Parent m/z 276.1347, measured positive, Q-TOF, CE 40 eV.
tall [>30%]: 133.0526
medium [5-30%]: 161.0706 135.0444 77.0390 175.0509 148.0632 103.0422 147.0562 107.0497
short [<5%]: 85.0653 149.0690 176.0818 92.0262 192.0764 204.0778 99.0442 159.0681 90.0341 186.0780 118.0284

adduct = [M+H]+
diagnostic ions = 77.0390 = phenyl
formula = C14H17N3O3
rdbe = 8
smiles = COc1ccc(-c2nnc(N3CC(C)(OC)C3)o2)cc1
